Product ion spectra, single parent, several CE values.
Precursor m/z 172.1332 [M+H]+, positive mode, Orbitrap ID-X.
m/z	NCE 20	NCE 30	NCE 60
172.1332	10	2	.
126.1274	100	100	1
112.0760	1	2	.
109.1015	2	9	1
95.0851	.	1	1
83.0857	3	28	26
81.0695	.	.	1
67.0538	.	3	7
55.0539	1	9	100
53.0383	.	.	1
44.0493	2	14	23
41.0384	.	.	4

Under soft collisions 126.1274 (C8H16N+) leads; under hard collisions 55.0539 (C4H7+) leads.
{"fragments": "126.1274 C8H16N+; 83.0857 C6H11+; 55.0539 C4H7+; 44.0493 C2H6N+", "formula": "C9H17NO2", "class": "Carboxylic acids and derivatives", "smiles": "NC(CC1CCCCC1)C(=O)O"}
